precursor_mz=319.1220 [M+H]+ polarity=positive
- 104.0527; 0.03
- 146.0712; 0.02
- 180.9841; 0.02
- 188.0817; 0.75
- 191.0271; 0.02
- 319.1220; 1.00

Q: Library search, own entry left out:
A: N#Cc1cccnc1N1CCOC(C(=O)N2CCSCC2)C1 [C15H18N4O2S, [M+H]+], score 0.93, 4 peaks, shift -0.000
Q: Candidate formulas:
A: C15H18N4O2S (-1.0 ppm), C16H24Cl2O2 (-1.9 ppm), C12H24F2O3S2 (+3.9 ppm); 28 CHNOPSFCl formulas within 5 ppm
Q: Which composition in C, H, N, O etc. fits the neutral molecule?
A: C15H18N4O2S
Q: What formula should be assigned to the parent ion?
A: C15H19N4O2S+
Q: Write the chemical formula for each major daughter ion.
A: 188.0817 C10H10N3O+
Q: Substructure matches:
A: amide, nitrile, thioether, pyridine, morpholine
Q: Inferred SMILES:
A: c1cc(C#N)nc(N2CCOC(C(=O)N3CCSCC3)C2)c1
Q: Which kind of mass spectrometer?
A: Orbitrap ID-X
Q: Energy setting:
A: NCE 20
